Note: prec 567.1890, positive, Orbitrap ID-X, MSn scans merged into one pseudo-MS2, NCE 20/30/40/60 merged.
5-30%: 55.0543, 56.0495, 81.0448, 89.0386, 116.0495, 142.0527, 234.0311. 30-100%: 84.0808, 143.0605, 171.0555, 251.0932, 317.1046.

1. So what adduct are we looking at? [M+H]+
2. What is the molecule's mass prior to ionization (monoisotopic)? 566.1824
3. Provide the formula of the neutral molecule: C27H25F3N8OS
4. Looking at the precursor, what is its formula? C27H26F3N8OS+
5. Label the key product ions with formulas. 317.1046 C13H16F3N4S+, 251.0932 C14H11N4O+, 171.0555 C10H7N2O+
6. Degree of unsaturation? 18
7. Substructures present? phenol, tertiary amine, nitrile, benzene ring, indole, piperidine, thiophene
8. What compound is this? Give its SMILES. N#Cc1cc2cc(CN3CCC(Nc4ncnc5sc(CC(F)(F)F)cc45)CC3)c(O)cc2n1Cc1cn[nH]c1
